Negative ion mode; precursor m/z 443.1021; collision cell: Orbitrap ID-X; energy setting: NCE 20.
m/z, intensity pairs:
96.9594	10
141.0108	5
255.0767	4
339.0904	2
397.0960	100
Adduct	[M+HCOO]-
Formula	C21H19ClN2O4
Smiles	o1cccc1C(=O)Nc1ccc(C)c(NC(=O)COc2ccc(Cl)cc2C)c1
